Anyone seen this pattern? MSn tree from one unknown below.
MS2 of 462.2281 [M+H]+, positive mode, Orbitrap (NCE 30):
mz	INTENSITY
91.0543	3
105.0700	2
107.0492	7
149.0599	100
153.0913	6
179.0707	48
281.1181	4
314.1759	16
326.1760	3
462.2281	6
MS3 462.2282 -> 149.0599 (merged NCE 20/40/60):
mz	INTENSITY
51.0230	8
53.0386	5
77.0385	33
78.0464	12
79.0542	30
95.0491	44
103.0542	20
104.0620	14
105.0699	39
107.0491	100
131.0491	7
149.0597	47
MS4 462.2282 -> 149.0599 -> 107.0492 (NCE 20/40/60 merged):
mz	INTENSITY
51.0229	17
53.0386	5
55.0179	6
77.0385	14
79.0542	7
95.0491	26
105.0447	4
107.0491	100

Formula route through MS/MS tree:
C28H32NO5+ -(C19H23NO3)-> C9H9O2+ -(C2H2O)-> C7H7O+
FORMULA: C28H31NO5
SMILES: COc1cc(C(=O)N(CCCc2ccccc2)Cc2ccc(CC(=O)O)cc2)cc(OC)c1C
